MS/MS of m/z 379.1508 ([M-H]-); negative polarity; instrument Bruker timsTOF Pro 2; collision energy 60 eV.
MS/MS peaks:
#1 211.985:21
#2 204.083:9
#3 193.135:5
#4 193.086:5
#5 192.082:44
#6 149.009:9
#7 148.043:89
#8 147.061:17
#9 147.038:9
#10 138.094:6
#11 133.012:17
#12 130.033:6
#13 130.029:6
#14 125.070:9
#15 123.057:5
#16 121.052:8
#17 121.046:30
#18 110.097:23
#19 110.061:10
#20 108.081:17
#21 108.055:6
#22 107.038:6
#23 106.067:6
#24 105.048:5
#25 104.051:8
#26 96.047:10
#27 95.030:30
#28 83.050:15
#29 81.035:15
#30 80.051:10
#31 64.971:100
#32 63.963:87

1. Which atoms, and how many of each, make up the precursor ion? C19H24FN2O3S-
2. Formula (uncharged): C19H25FN2O3S
3. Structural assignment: O=C(C1CCC1c1ccc(F)cc1)N1CC(S(=O)(=O)NC2CCCC2)C1
4. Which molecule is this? N-cyclopentyl-1-[2-(4-fluorophenyl)cyclobutanecarbonyl]azetidine-3-sulfonamide
